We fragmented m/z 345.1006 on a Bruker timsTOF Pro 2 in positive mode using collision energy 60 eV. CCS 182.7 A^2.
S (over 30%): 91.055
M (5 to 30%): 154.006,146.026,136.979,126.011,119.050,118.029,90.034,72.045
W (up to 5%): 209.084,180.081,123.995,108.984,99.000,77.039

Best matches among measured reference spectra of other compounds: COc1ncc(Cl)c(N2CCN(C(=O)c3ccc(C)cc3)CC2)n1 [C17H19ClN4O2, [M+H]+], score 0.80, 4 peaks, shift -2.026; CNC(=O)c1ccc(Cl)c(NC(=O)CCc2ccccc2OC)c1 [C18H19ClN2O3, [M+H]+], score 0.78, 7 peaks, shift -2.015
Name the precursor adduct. [M+H]+
Best-fit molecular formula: C18H17ClN2O3
Give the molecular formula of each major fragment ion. 146.026 C8H4NO2+; 126.011 C6H5ClN+; 119.050 C8H7O+; 91.055 C7H7+; 90.034 C6H4N+
Q: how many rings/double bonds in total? 11
Which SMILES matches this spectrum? c1(Cl)ccc(C(=O)N(C)C)cc1NC(=O)C1COc2ccccc21
